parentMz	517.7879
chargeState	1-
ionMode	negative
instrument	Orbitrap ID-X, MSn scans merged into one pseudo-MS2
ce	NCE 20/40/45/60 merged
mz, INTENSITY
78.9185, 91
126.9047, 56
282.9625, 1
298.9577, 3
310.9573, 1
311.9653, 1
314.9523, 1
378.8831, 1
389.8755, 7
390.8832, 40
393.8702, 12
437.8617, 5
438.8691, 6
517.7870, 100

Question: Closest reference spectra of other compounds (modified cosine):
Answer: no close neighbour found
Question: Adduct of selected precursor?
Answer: [M-H]-
Question: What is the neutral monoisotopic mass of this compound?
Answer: 518.7967
Question: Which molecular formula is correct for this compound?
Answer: C15H8Br2INO2
Question: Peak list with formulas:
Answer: 393.8702 C14H6BrIN-, 390.8832 C15H7Br2NO2-, 389.8755 C15H6Br2NO2-, 126.9047 I-, 78.9185 Br-
Question: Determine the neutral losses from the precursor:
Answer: I (an iodine radical) to 390.8832; HI (hydrogen iodide) to 389.8755
Question: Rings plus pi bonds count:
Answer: 11
Question: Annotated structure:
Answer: O=C1Nc2ccc(I)cc2C1=Cc1cc(Br)c(O)c(Br)c1
